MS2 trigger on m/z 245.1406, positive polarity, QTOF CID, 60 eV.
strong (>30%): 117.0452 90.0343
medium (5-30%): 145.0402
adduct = [M+H]+
formula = C13H16N4O
smiles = CC1CN(C(=O)c2cccc3cn[nH]c23)CCN1
name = 7-(3-methylpiperazine-1-carbonyl)-1H-indazole
